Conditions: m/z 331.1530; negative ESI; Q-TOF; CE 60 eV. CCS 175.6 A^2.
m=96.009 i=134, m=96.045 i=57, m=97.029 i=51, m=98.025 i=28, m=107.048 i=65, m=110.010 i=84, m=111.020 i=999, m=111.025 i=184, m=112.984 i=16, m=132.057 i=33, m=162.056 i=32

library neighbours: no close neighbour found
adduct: [M-H]-
neutral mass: 332.1597
formula: C15H20N6O3
precursor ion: C15H19N6O3-
smiles: CC(NC(=O)Cn1[nH]c(=O)ccc1=O)c1nnc2n1CCCCC2
